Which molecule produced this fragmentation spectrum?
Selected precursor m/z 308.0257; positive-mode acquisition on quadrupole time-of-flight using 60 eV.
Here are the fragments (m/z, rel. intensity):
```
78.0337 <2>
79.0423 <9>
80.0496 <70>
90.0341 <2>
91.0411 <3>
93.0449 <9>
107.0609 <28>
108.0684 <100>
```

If [M+H]+ is correct, the neutral compound is 308.0257 - 1.0073 = 307.0184 Da.
Within 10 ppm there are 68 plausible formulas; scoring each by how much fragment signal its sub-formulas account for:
C13H10ClN3O2S +0.6 ppm, 100%
C8H11Cl2N7S +3.4 ppm, 100%
C9H8F3N5S2 +3.6 ppm, 100%
C11H9N5O2S2 -4.4 ppm, 100%
Tie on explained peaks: C13H10ClN3O2S vs C8H11Cl2N7S. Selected C13H10ClN3O2S at +0.6 ppm, RDBE 10.
With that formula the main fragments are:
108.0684 C6H8N2+, loss of C7H3ClNO2S
107.0609 C6H7N2+, loss of C7H4ClNO2S
93.0449 C5H5N2+, loss of C8H6ClNO2S
80.0496 C5H6N+, loss of C8H5ClN2O2S
79.0423 C5H5N+, loss of C8H6ClN2O2S
The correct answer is 3-chloro-4-cyano-N-(3-methylpyridin-4-yl)benzene-1-sulfonamide, C13H10ClN3O2S, SMILES Cc1cnccc1NS(=O)(=O)c1ccc(C#N)c(Cl)c1.
